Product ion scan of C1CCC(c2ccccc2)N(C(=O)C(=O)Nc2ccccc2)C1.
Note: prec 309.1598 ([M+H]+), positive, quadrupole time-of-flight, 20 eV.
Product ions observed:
S (>30%) | 145.1017 [C11H13+], 188.1076 [C12H14NO+]
M (5-30%) | 91.0546 [C7H7+], 94.0657 [C6H8N+], 120.0449 [C7H6NO+], 162.1285 [C11H16N+], 165.0663 [C8H9N2O2+], 177.0660 [C9H9N2O2+], 309.1600 [C19H21N2O2+]
W (<5%) | 117.0704 [C9H9+]
Ion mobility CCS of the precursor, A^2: 171.2
